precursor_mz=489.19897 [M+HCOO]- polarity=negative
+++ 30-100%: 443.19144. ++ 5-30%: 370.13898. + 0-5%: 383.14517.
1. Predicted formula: C22H28N4O6
2. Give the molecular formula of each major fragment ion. 443.19144 C22H27N4O6-
3. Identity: mitoxantrone
4. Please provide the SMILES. O=C1c2c(O)ccc(O)c2C(=O)c2c(NCCNCCO)ccc(NCCNCCO)c21
5. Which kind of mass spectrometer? Orbitrap ID-X
6. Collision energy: NCE 20%
